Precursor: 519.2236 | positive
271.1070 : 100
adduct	[2M+Na]+
formula	C13H16N2O3
precursor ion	C26H32N4NaO6+
instrument	Bruker timsTOF Pro 2
collision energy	20 eV
ccs	219.5
